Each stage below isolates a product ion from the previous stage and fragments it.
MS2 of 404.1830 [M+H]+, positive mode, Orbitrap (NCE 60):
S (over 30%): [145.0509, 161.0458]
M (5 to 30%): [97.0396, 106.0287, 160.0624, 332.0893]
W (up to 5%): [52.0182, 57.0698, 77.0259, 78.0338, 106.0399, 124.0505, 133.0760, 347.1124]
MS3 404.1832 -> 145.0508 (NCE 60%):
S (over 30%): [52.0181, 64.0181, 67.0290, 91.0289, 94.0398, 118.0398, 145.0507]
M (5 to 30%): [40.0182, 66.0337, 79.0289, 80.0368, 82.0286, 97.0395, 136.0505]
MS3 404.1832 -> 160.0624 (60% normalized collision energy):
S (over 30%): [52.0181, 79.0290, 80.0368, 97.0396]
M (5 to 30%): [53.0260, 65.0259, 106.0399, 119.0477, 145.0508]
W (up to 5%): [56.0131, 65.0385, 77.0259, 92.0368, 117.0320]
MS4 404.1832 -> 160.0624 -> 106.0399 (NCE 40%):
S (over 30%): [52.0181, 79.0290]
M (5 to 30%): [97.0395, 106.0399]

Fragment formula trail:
C21H22N7O2+ -(C14H16N2O2)-> C7H6N5+ -(C2H2N2)-> C5H4N3+
Question: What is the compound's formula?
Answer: C21H21N7O2
Question: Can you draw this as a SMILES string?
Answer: CCc1cc(-c2nc(-c3cnc4cnccn34)no2)c2c(CC(C)(C)C)noc2n1
